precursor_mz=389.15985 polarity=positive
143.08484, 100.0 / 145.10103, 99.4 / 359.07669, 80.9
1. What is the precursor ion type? [M+H]+
2. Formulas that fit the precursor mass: C21H24O7 (+1.0 ppm), C16H31Cl2FN2OS (+1.9 ppm), C22H23ClF2N2 (+2.0 ppm), C14H22ClFN8O2 (-3.2 ppm); 60 CHNOPSFCl formulas within 5 ppm
3. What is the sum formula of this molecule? C21H24O7
4. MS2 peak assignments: 145.10103 C11H13+; 143.08484 C11H11+
5. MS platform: Orbitrap ID-X
6. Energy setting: NCE 60%
